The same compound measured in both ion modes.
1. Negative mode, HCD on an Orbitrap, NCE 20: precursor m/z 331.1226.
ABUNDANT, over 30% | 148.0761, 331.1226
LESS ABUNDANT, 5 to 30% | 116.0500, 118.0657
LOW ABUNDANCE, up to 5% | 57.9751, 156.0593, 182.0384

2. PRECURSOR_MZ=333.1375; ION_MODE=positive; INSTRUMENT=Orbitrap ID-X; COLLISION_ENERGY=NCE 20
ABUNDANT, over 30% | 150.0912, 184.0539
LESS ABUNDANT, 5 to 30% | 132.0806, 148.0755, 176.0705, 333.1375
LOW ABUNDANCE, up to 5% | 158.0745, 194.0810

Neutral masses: 332.1299 from 331.1226 as [M-H]-, 332.1302 from 333.1375 as [M+H]+.
Formula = C16H20N4O2S
Fragments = from the [M+H]+ precursor, 184.0539 C7H10N3OS+, 176.0705 C10H10NO2+, 150.0912 C9H12NO+, 148.0755 C9H10NO+, 132.0806 C9H10N+
Smiles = CCCCc1nnc(NC(=O)N2CC(CO)c3ccccc32)s1
